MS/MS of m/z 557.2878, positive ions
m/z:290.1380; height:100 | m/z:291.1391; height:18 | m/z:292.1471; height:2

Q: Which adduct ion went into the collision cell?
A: [2M+Na]+
Q: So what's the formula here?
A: C15H17N5
Q: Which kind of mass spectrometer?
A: Bruker timsTOF Pro 2
Q: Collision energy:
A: 20/40/60 eV combined
Q: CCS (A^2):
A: 261.8
